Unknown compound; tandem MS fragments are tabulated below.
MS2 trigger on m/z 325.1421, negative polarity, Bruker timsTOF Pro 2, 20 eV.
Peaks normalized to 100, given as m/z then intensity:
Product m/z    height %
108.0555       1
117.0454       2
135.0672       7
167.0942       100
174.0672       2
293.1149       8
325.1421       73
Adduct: [M-H]-. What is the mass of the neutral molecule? 326.1491. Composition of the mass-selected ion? C16H17N6O2-. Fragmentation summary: 293.1149 C15H13N6O-, 167.0942 C7H11N4O-, 135.0672 C6H7N4-. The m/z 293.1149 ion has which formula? C15H13N6O-. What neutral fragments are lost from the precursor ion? CH4O (methanol) to 293.1149. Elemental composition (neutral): C16H18N6O2. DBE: 11. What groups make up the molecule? amide, methoxy, benzene ring, pyrrolidine, pyrazole. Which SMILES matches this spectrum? COC1CC(c2ncn[nH]2)N(C(=O)Cn2ncc3ccccc32)C1.
